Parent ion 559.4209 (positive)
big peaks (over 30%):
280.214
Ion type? [2M+H]+. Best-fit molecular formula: C14H25N5O. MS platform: Bruker timsTOF Pro 2. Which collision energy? 20 eV. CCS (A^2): 234.5.
